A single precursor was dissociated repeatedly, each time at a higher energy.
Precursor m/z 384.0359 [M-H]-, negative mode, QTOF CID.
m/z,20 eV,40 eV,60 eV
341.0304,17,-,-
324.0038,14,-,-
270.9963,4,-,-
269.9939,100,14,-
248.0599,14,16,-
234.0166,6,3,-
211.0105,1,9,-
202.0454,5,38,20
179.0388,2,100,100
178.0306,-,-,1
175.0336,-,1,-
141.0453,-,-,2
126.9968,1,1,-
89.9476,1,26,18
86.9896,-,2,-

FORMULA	C14H16ClN5O2S2
SMILES	Cc1cc(C)c(Nc2nnc(SCCC(=O)NC(N)=O)s2)c(Cl)c1
